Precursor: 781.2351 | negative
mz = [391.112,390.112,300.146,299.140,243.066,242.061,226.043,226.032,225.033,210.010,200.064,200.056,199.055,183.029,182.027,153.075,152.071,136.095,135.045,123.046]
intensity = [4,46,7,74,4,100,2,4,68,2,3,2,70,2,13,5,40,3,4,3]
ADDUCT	[2M-H]-
FORMULA	C18H21N3O5S
PRECURSOR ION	C36H41N6O10S2-
SMILES	CC(NC(=O)NCCc1ccc2c(c1)OCO2)c1cccc(S(N)(=O)=O)c1
NAME	3-[2-(1,3-dioxaindan-5-yl)ethyl]-1-[1-(3-sulfamoylphenyl)ethyl]urea
INSTRUMENT	Bruker timsTOF Pro 2
COLLISION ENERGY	60 eV
CCS	260.8
